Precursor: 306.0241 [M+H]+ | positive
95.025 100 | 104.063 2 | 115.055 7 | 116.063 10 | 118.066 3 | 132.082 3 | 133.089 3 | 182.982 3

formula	C13H12BrN3O
groups	amide, benzene ring, pyrazole, aryl bromide
name	6-bromo-2-(1H-pyrazole-3-carbonyl)-1,2,3,4-tetrahydroisoquinoline
smiles	O=C(c1cc[nH]n1)N1CCc2cc(Br)ccc2C1
instrument	Bruker timsTOF Pro 2
collision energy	60 eV
ccs	160.8
